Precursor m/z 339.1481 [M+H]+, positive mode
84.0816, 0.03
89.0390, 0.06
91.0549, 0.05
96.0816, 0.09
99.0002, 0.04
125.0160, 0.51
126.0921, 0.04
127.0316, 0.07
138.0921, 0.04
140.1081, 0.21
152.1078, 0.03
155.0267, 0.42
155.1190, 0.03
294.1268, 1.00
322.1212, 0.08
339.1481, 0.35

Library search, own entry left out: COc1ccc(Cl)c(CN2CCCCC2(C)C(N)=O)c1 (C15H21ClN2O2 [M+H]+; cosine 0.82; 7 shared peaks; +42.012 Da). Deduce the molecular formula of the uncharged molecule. C17H23ClN2O3. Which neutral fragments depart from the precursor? CH3NO (formamide (or NH3 + CO)) to 294.1268. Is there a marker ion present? 125.0160 = chlorobenzyl. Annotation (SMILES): Cc1c(Cl)cccc1OCC(=O)N1CCCC(CCC(N)=O)C1. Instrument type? Bruker timsTOF Pro 2. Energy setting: 20/40/60 eV combined. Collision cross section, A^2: 180.0.
